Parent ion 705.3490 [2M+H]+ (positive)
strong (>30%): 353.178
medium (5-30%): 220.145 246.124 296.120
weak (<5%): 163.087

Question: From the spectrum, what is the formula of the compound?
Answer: C17H22F2N4O2
Question: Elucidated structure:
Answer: Cn1ccnc1C1C(C(=O)NC2CC(F)(F)C2)CCC(=O)N1C1CC1
Question: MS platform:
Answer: Bruker timsTOF Pro 2
Question: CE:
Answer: 40 eV
Question: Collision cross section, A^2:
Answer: 244.3
